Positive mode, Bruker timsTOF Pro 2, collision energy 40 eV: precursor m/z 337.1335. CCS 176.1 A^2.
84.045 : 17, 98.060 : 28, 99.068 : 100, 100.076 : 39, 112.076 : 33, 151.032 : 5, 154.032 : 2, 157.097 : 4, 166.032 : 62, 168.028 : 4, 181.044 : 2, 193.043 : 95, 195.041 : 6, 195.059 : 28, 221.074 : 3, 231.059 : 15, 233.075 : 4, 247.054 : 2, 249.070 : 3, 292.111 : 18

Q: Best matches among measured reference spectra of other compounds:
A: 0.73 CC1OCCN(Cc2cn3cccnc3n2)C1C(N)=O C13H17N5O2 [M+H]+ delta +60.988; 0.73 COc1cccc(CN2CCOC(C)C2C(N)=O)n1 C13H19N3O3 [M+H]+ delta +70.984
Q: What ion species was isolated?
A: [M+H]+
Q: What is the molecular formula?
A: C15H20N4O3S
Q: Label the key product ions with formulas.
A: 193.043 C9H9N2OS+; 112.076 C6H10NO+; 100.076 C5H10NO+
Q: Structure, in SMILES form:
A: Cc1sc2nc(CN3CCOC(C)C3C(N)=O)[nH]c(=O)c2c1C
